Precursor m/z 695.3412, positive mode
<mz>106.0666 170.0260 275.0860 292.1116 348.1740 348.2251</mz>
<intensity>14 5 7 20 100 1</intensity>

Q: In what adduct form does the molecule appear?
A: [2M+H]+
Q: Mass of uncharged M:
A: 347.1667
Q: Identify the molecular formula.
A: C18H25N3O2S
Q: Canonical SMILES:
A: CC(NCc1ccccc1S(=O)(=O)NC(C)(C)C)c1ccncc1
Q: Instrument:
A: Bruker timsTOF Pro 2
Q: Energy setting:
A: stepped 20/40/60 eV
Q: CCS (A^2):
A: 249.6
